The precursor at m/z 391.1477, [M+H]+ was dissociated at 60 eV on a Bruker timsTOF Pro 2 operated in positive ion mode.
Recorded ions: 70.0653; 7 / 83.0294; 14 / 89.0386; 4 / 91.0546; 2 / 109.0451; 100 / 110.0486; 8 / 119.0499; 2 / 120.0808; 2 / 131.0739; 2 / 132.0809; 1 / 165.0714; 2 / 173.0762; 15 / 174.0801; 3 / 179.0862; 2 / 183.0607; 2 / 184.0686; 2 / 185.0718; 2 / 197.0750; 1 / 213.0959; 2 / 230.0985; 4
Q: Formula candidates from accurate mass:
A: C20H23FN2O3S (-2.4 ppm), C18H23ClN6S (+2.8 ppm), C17H22ClF3N4O (-7.7 ppm); 140 CHNOPSFCl formulas within 10 ppm
Q: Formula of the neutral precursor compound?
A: C20H23FN2O3S
Q: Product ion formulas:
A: 109.0451 C7H6F+, 89.0386 C7H5+, 70.0653 C4H8N+
Q: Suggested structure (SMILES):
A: Cc1ccc(S(=O)(=O)N2CCCC2)cc1C(=O)N(C)Cc1cccc(F)c1
